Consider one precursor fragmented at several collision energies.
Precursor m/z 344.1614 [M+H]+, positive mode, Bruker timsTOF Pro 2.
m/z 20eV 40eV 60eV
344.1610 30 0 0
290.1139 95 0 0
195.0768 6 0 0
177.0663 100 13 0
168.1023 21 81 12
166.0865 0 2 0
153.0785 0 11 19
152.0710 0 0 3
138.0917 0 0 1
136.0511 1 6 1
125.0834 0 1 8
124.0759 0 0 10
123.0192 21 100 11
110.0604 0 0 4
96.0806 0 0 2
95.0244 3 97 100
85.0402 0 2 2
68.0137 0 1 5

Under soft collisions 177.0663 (C9H9N2O2+) leads; under hard collisions 95.0244 (C4H3N2O+) leads.
FRAGMENTS: 290.1139 C14H16N3O4+, 177.0663 C9H9N2O2+, 168.1023 C9H14NO2+, 153.0785 C8H11NO2+, 124.0759 C7H10NO+, 123.0192 C5H3N2O2+, 95.0244 C4H3N2O+
FORMULA: C18H21N3O4
SMILES: COc1cc(OC)cc(N(C)C(=O)c2cnc(OCC3CC3)cn2)c1
NAME: 5-(cyclopropylmethoxy)-N-(3,5-dimethoxyphenyl)-N-methylpyrazine-2-carboxamide
